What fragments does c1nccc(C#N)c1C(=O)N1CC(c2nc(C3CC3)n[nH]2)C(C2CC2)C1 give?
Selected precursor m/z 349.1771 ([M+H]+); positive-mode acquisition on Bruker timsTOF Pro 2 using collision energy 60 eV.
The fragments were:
[
75.011 ... 6 = C5HN+,
76.019 ... 22 = C5H2N+,
103.030 ... 100 = C6H3N2+,
110.072 ... 4 = C5H8N3+,
121.041 ... 9 = C6H5N2O+,
123.080 ... 5 = C8H11O+,
131.025 ... 47 = C7H3N2O+,
136.088 ... 5 = C7H10N3+,
160.088 ... 6 = C9H10N3+,
174.103 ... 9 = C10H12N3+,
186.104 ... 12 = C11H12N3+,
189.115 ... 7 = C10H13N4+
]
